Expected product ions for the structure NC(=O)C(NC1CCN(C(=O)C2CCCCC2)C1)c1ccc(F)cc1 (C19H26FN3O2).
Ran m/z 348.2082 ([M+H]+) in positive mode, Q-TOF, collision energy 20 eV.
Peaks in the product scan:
83.0859(39)
124.0565(104)
152.0516(142)
180.1387(41)
193.1145(100)
197.1653(58)
238.1355(325)
303.1874(428)
348.2090(1000)
CCS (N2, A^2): 185.4
